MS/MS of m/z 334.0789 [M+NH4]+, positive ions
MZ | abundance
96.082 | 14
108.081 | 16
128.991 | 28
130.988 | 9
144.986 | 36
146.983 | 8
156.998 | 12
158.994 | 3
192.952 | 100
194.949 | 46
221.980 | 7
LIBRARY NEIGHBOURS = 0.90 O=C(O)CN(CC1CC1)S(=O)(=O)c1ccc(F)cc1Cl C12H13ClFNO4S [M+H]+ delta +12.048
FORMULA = C13H14ClFN2O2S
FRAGMENTS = 221.980 C7H6ClFNO2S+, 192.952 C6H3ClFO2S+, 108.081 C7H10N+, 96.082 C6H10N+
GROUPS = nitrile, sulfonamide, benzene ring, aryl fluoride, aryl chloride
SMILES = N#CCCN(CC1CC1)S(=O)(=O)c1ccc(F)cc1Cl
NAME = 2-chloro-N-(2-cyanoethyl)-N-(cyclopropylmethyl)-4-fluorobenzene-1-sulfonamide
INSTRUMENT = Bruker timsTOF Pro 2
COLLISION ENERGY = 40 eV
CCS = 171.1
